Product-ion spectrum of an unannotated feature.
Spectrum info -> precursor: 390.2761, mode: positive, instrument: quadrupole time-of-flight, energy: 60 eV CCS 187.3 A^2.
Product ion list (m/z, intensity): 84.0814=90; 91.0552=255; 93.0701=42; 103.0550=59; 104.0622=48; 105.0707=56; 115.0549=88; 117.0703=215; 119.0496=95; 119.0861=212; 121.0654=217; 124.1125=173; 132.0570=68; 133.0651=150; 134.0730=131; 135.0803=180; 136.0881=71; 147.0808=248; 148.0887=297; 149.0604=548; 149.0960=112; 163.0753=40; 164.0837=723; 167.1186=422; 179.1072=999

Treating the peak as [M+H]+ leaves a neutral of 390.2761 - 1.0073 = 389.2688 Da.
Within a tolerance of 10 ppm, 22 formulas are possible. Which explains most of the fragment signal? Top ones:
C15H35N9OS +0.8 ppm, 83%
C22H35N3O3 +2.5 ppm, 100%
C15H32FN9O2 +6.5 ppm, 74%
The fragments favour C22H35N3O3 (+2.5 ppm; RDBE 7).
Consistent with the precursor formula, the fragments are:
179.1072 C11H15O2+, loss of C11H21N3O
167.1186 C9H15N2O+, loss of C13H21NO2
149.0604 C9H9O2+, loss of C13H27N3O
148.0887 C8H10N3+, loss of C14H26O3
147.0808 C10H11O+, loss of C12H25N3O2
121.0654 C8H9O+, loss of C14H27N3O2
119.0861 C9H11+, loss of C13H25N3O3
117.0703 C9H9+, loss of C13H27N3O3
91.0552 C7H7+, loss of C15H29N3O3; benzyl/tropylium
ID: COc1ccc(C(C)NC(=O)N2CCC(N3CCCCC3)CC2)c(C)c1OC  FORMULA: C22H35N3O3
